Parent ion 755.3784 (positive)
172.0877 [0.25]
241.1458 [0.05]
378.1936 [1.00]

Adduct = [2M+H]+
Formula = C21H23N5O2
Fragments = 378.1936 C21H24N5O2+; 241.1458 C14H17N4+; 172.0877 C10H10N3+
Rdbe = 13
Groups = amide, pyridine, pyrazole
Smiles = Cn1c(C(=O)N2Cc3cnn(-c4ccccn4)c3CC(C)(C)C2)cccc1=O
Instrument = Bruker timsTOF Pro 2
Collision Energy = 60 eV
Ccs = 288.2
